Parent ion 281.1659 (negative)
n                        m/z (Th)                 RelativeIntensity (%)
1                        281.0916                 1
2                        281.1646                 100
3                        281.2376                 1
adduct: [M-H]-
neutral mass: 282.1732
candidate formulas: C18H22N2O (-0.1 ppm), C10H24ClFN6 (-1.1 ppm), C8H20F2N8O (+1.3 ppm), C15H23FN2O2 (-4.2 ppm), C13H22F4N2 (+4.5 ppm); 6 CHNOPSFCl formulas within 5 ppm
formula: C18H22N2O
instrument: Orbitrap ID-X
collision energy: NCE 20%
